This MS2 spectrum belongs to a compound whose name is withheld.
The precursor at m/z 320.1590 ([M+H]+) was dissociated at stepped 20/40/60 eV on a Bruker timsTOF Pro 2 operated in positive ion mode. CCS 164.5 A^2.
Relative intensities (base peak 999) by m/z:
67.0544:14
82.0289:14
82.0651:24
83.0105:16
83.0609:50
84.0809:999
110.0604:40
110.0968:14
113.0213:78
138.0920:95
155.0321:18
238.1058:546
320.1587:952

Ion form [M+H]+; neutral M computed as 320.1590 - 1.0073 = 319.1517.
Accurate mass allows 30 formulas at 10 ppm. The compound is C14H20F3N3O2 (+3.0 ppm, 5 rings plus double bonds).
Fragment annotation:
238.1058 C10H15F3NO2+, loss of C4H6N2
113.0213 C3H4F3O+, loss of C11H17N3O
110.0604 C6H8NO+, loss of C8H13F3N2O
84.0809 C5H10N+, loss of C9H11F3N2O2; tetrahydropyridinium (piperidine type)
83.0609 C4H7N2+, loss of C10H14F3NO2
Each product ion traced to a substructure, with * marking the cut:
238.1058 *C1CCCN(C(=O)CCOCC(F)(F)F)C1
113.0213 *COCC(F)(F)F
110.0604 *C(=O)N1CCCC(*)C1
84.0809 *C1CCCN(*)C1
The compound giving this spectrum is 1-[3-(2-methyl-1H-imidazol-1-yl)piperidin-1-yl]-3-(2,2,2-trifluoroethoxy)propan-1-one, C14H20F3N3O2, SMILES Cc1nccn1C1CCCN(C(=O)CCOCC(F)(F)F)C1.
